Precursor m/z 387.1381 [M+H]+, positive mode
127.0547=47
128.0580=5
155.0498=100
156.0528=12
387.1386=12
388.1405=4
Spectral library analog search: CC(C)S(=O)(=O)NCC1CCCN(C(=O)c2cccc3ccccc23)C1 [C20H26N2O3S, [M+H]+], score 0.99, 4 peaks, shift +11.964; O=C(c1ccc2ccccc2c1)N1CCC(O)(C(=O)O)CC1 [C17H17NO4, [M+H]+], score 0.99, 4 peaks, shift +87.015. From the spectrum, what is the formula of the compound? C20H22N2O4S. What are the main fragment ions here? 155.0498 C11H7O+, 127.0547 C10H7+. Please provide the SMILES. O=C(c1ccc2ccccc2c1)N1CCN(C(=O)C2CCS(=O)(=O)C2)CC1. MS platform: Bruker timsTOF Pro 2. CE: 20/40/60 eV combined. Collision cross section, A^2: 189.4.
